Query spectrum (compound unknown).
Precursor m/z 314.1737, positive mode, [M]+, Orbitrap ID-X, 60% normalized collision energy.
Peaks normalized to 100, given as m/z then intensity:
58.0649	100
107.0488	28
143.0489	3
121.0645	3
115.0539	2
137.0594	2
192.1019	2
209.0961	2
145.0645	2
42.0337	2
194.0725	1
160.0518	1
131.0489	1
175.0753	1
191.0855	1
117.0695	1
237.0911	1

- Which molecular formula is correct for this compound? C19H24NO3+
- Name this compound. Magnocurarine
- Translate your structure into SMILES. COc1cc2c(cc1O)C(Cc1ccc(O)cc1)[N+](C)(C)CC2
- Reported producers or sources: Lindera megaphylla, Lindera angustifolia
